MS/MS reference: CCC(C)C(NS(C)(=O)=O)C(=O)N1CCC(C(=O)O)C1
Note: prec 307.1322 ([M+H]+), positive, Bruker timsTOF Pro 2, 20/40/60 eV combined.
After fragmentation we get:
tall [above 30% of base peak]: 98.061; 108.012; 116.071; 164.074; 307.133. medium [5-30%]: 70.066; 86.097; 222.044. short [below 5%]: 69.071; 142.050; 144.066; 289.122.
